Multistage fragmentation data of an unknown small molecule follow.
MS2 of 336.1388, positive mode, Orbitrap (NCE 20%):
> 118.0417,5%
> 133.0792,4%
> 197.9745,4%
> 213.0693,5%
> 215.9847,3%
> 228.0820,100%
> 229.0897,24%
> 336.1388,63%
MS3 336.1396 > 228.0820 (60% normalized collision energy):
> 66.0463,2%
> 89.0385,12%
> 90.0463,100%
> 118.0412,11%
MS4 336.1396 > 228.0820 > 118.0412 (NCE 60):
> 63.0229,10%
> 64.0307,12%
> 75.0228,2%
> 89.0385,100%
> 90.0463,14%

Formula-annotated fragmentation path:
C21H19FNO2+ -(C7H8O)-> C14H11FNO+ -(C6H5FN)-> C8H6O+
Question: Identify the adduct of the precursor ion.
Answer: [M+H]+
Question: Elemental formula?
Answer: C21H18FNO2
Question: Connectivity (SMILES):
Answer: Cc1cccc(OCc2ccc(C(=O)Nc3ccc(F)cc3)cc2)c1
